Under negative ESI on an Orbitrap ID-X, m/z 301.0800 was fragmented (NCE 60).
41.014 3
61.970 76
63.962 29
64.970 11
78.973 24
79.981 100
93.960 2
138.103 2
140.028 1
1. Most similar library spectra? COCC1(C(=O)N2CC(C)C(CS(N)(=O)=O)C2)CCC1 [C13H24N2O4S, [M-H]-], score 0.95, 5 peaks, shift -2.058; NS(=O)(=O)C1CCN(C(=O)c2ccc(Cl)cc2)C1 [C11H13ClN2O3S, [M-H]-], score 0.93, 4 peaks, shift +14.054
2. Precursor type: [M-H]-
3. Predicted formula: C11H18N4O2S2
4. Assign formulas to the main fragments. 79.981 H2NO2S-; 78.973 HNO2S-; 64.970 HO2S-; 63.962 O2S-; 61.970 NOS-
5. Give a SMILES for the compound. NS(=O)(=O)CC1CCCN(c2nc(C3CC3)ns2)C1
